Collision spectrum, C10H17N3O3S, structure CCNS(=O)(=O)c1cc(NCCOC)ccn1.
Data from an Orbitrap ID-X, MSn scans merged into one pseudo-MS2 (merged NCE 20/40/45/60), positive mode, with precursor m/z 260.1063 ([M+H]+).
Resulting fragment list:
{260.1068, 525}, {228.0805, 57}, {164.1182, 208}, {153.1021, 92}, {139.0865, 1000}, {111.0552, 75}, {93.0446, 332}, {66.0338, 106}
